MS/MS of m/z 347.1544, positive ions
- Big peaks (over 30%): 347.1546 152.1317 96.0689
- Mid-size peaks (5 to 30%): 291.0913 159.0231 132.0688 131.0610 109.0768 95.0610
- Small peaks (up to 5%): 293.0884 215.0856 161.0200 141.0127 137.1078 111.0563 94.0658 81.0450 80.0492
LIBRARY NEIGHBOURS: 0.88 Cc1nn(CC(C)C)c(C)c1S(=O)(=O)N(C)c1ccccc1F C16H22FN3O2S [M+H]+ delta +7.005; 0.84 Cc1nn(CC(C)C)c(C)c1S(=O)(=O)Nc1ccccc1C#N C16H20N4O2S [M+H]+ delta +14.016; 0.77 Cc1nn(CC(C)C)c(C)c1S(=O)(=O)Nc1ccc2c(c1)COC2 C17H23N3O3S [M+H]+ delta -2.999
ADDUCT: [M+H]+
NEUTRAL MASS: 346.1463
FORMULA: C17H22N4O2S
SMILES: Cc1nn(CC(C)C)c(C)c1S(=O)(=O)N(C)c1cccc(C#N)c1
INSTRUMENT: Bruker timsTOF Pro 2
COLLISION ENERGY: stepped 20/40/60 eV
CCS: 178.0
